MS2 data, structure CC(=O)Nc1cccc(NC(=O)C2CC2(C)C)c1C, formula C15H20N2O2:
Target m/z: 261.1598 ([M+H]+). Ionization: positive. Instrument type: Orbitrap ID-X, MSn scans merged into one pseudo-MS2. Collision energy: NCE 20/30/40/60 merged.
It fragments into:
intense [>30%]: 106.0650 108.0681 109.0521 123.0916 124.0756 149.0709 165.1022 191.0814 243.1492
moderate [5-30%]: 51.0229 77.0385 79.0541 80.0494 95.0490 97.0647 134.0474
